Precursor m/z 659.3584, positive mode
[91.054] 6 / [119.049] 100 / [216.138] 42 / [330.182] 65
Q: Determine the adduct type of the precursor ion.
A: [2M+H]+
Q: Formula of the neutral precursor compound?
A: C18H23N3O3
Q: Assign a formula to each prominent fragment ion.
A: 330.182 C18H24N3O3+, 216.138 C14H18NO+, 119.049 C8H7O+, 91.054 C7H7+
Q: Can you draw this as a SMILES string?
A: COCc1nc(C2CCCCCN2C(=O)c2cccc(C)c2)no1
Q: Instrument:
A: Bruker timsTOF Pro 2
Q: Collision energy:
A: stepped 20/40/60 eV
Q: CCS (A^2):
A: 259.3
